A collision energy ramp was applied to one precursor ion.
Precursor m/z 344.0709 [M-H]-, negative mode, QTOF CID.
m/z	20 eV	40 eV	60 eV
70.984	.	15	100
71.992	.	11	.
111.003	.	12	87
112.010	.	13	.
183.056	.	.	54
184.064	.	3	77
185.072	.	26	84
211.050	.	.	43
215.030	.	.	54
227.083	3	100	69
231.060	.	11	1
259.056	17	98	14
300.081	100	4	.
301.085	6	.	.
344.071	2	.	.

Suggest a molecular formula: C16H15N3O4S. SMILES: CN1C(=O)CCc2cc(C(=O)NCc3nc(C(=O)O)cs3)ccc21.
